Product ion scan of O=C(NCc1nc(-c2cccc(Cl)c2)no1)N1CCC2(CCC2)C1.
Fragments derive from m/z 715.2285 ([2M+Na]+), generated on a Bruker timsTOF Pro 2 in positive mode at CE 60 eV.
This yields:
major [above 30% of base peak]: m/z 369.109
minor [below 5%]: m/z 189.101
